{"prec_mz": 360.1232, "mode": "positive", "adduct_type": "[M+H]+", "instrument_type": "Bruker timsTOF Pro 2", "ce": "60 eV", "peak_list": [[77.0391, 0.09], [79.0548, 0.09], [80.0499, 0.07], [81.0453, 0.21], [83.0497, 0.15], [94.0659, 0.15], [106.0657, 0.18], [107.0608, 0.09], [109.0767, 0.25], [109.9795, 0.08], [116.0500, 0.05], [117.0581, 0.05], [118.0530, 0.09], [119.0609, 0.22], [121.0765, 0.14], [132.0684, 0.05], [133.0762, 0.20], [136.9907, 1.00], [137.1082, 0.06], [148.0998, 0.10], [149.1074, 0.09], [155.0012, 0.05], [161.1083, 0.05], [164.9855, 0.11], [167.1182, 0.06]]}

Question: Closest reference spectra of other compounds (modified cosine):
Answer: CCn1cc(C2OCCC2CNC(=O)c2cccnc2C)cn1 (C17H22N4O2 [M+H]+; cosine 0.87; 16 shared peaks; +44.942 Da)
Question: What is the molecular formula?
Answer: C17H18ClN5O2
Question: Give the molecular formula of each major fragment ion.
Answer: 136.9907 C6H2ClN2+, 133.0762 C8H9N2+, 119.0609 C7H7N2+, 109.0767 C6H9N2+, 81.0453 C4H5N2+
Question: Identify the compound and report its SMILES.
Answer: C1CC(CNC(=O)c2ncc(C#N)cc2Cl)C(c2cnn(CC)c2)O1
